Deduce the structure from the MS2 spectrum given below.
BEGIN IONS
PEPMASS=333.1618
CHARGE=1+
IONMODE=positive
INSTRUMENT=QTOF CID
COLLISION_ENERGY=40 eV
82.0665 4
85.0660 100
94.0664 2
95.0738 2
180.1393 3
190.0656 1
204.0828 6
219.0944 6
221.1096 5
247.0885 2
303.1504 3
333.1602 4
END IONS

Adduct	[M+H]+
Neutral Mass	332.1536
Formula	C18H21FN2O3
Smiles	C1OCCC1(C)C(=O)N1CCC(c2noc3cc(F)ccc23)CC1
